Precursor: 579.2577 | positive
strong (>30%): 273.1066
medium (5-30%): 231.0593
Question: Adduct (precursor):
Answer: [2M+H]+
Question: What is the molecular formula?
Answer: C15H19N3OS
Question: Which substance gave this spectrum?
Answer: N-[3-(aminomethyl)-5-methylphenyl]-5-(propan-2-yl)-1,3-thiazole-4-carboxamide
Question: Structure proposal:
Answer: Cc1cc(CN)cc(NC(=O)c2ncsc2C(C)C)c1
Question: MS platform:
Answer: Bruker timsTOF Pro 2
Question: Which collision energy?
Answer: 40 eV
Question: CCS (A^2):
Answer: 240.8
